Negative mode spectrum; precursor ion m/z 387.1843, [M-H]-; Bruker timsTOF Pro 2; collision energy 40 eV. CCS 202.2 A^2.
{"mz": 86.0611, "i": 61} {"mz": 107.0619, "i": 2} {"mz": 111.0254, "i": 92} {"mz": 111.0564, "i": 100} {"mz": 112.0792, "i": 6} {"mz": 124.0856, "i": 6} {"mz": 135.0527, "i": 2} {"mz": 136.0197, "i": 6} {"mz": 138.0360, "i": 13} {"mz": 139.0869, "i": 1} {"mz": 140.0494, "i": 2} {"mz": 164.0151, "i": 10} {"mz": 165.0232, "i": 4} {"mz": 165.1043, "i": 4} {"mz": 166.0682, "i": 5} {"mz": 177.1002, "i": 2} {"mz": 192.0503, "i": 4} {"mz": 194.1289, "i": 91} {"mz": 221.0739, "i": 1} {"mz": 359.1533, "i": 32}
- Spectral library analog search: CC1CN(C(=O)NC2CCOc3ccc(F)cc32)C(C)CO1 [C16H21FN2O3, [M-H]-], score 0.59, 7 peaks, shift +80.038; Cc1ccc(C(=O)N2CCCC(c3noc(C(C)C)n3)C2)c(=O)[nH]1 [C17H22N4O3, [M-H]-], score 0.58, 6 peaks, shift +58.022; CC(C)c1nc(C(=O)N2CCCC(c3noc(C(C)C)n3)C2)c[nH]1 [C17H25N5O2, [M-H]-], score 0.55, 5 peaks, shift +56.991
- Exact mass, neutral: 388.1911
- Formula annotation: C20H25FN4O3
- Parent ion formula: C20H24FN4O3-
- Annotated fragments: 194.1289 C10H16N3O-, 111.0564 C5H7N2O-, 111.0254 C6H4FO-
- Which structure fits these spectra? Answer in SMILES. N1(C(=O)NC2CCOc3ccc(F)cc32)CCC(c2noc(C(C)C)n2)CC1
